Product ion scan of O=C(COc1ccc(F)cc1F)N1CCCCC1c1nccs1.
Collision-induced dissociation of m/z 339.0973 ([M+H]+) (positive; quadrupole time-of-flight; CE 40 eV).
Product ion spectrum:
Dominant: 143.0307	152.0532	84.0813
Intermediate: 97.0892	138.0375	115.0357	86.0063	83.0735	226.1044	212.0887	70.0658	124.0220	98.0064	99.0141	123.0154	150.0375	137.0294	112.0219	136.0221	152.0171
Ion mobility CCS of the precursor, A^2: 171.5
